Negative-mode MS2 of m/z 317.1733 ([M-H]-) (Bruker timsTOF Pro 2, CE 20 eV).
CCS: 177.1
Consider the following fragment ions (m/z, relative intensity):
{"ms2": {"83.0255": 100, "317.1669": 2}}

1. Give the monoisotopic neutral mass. 318.1804
2. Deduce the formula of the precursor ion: C15H21N6O2-
3. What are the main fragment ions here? 83.0255 C3H3N2O-
4. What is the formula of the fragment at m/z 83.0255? C3H3N2O-
5. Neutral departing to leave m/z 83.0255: C12H18N4O
6. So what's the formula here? C15H22N6O2
7. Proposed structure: Cc1nonc1C(=O)NCC1CCCN(C)C1c1cncn1C
